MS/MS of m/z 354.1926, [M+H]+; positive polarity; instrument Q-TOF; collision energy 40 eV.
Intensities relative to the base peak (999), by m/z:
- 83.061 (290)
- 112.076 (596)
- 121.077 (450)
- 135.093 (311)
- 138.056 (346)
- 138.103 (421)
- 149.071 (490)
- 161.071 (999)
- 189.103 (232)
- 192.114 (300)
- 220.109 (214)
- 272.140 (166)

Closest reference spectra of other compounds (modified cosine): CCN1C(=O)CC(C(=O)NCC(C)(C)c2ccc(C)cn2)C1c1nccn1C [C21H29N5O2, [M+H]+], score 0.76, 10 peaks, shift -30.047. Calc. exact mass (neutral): 353.1852. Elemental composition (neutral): C19H23N5O2. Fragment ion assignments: 192.114 C10H14N3O+, 161.071 C9H9N2O+, 149.071 C8H9N2O+, 138.103 C7H12N3+, 138.056 C7H8NO2+, 135.093 C8H11N2+, 121.077 C7H9N2+, 112.076 C6H10NO+. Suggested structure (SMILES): CCN1C(=O)CC(C(=O)Nc2cccnc2C2CC2)C1c1nccn1C.
